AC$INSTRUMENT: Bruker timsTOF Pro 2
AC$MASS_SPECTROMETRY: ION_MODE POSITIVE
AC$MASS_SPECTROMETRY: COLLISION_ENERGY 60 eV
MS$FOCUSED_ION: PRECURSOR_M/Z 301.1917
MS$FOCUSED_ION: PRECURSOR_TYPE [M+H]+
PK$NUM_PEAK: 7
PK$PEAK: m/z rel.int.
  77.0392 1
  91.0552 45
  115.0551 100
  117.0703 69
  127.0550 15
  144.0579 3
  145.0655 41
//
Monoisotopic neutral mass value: 300.1838
Formula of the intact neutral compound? C18H24N2O2
Detected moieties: amide; secondary amine; benzene ring; furan
Output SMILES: c1c(C(C)NC2CCC(NC(C)=O)CC2)oc2ccccc12
